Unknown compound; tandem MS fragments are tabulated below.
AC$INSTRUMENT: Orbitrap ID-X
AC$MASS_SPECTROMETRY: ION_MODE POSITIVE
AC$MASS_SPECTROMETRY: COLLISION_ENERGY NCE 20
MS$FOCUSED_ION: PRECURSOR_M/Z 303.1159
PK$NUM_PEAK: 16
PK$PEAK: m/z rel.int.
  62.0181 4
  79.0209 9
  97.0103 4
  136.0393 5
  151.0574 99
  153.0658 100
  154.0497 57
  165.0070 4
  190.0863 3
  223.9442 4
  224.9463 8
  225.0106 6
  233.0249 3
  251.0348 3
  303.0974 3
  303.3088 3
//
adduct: [M+H]+
neutral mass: 302.1089
fragments: 190.0863 C11H12NO2+; 153.0658 C7H9N2O2+; 151.0574 C9H11S+; 136.0393 C7H6NO2+; 97.0103 C5H5S+
formula: C16H18N2O2S
rdbe: 9
smiles: Cn1cccc(C(=O)NC2(c3cccs3)CCCC2)c1=O
